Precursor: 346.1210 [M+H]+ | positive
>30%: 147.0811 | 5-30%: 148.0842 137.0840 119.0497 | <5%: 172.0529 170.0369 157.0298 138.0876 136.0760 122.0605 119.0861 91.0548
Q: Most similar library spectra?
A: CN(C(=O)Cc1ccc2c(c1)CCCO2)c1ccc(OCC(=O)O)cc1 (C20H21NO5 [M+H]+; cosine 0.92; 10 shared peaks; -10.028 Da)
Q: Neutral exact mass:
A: 345.1132
Q: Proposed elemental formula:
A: C19H20ClNO3
Q: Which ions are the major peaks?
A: 147.0811 C10H11O+; 137.0840 C8H11NO+; 119.0497 C8H7O+
Q: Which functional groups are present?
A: amide, methoxy, benzene ring, aryl chloride
Q: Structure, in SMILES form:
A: COc1ccc(N(C)C(=O)Cc2ccc3c(c2)CCCO3)cc1Cl
Q: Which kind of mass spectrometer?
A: Bruker timsTOF Pro 2
Q: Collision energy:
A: 40 eV
Q: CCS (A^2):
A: 188.5
